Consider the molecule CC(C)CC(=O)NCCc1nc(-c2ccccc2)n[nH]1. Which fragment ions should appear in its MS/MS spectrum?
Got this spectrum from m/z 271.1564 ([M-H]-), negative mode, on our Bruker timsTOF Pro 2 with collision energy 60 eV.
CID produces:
strong (>30%): 115.043 158.072 [C9H8N3-]
medium (5-30%): 130.065 157.065
weak (<5%): 114.033 170.073
